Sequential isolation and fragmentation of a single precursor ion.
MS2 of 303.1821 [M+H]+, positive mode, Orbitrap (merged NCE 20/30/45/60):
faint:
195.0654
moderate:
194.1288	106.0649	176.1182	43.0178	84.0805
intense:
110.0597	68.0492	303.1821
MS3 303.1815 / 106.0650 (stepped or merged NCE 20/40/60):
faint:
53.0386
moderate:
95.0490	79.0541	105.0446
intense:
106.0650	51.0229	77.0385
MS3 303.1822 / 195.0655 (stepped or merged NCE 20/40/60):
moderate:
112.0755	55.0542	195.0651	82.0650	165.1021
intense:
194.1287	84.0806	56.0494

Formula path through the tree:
C16H23N4O2+, minus C5H16O2 gives C11H7N4+
Write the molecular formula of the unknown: C16H22N4O2
Suggested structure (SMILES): o1nc(C)c(CN2CCCC(c3nc(C4CC4)no3)C2)c1C
